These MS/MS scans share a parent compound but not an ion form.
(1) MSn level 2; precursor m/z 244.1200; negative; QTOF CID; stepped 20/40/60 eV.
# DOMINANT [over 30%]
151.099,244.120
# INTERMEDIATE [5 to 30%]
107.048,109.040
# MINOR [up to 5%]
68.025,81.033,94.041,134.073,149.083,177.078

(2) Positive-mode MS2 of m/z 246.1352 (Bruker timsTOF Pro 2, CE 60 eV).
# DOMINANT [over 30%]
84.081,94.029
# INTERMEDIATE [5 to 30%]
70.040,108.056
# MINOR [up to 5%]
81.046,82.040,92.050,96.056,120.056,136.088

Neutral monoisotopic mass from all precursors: 245.1273 from 244.1200 as [M-H]-; 245.1279 from 246.1352 as [M+H]+.
Question: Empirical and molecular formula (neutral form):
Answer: C12H15N5O
Question: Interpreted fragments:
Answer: from the [M-H]- precursor, 177.078 C8H9N4O-, 151.099 C7H11N4-, 134.073 C7H8N3-, 109.040 C5H5N2O-
Question: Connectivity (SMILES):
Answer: O=C(c1ccc[nH]1)N1CCCCC1c1nc[nH]n1
